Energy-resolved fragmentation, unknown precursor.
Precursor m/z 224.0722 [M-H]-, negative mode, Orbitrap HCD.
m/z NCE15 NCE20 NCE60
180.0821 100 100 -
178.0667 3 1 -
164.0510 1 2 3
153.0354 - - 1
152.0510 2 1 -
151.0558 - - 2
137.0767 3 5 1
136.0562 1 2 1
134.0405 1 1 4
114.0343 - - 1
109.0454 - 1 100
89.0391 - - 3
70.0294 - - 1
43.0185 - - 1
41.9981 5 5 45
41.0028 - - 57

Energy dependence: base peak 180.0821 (C10H11FNO-) at low CE -> 109.0454 (C7H6F-) at high CE.
Major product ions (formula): 180.0821 C10H11FNO-; 109.0454 C7H6F-; 41.9981 CNO-; 41.0028 C2HO-
Formula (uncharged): C11H12FNO3
Putative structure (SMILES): CC(=O)NC(C(=O)O)c1ccc(F)c(C)c1
Name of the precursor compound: 2-acetamido-2-(4-fluoro-3-methylphenyl)acetic acid
